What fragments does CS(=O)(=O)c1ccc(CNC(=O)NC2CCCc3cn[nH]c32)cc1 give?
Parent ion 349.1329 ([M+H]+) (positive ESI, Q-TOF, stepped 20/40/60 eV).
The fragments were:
349.133 (5, C16H21N4O3S+), 138.103 (7, C7H12N3+), 121.077 (100, C7H9N2+), 107.050 (3), 94.066 (8, C6H8N+), 77.039 (2, C6H5+)
